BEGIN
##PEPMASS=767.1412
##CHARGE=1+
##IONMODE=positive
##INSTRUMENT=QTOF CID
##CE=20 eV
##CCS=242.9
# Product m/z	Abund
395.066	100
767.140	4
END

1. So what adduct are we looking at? [2M+Na]+
2. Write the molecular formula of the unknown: C16H15F3N2O3S
